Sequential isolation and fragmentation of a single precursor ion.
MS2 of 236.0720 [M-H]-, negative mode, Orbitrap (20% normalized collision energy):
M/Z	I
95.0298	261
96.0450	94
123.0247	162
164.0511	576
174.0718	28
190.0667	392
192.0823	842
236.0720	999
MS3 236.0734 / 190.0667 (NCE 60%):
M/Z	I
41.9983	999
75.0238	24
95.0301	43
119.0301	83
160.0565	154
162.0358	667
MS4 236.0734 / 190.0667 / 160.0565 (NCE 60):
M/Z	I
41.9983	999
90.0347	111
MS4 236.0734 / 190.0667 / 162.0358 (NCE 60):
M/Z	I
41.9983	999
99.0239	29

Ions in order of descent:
C12H11FNO3-, minus CH2O2 gives C11H9FNO-, minus CH2O gives C10H7FN-
C12H11FNO3-, minus CH2O2 gives C11H9FNO-, minus C2H4 gives C9H5FNO-
FORMULA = C12H12FNO3
SMILES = O=C(O)C1CCCN1C(=O)c1ccc(F)cc1
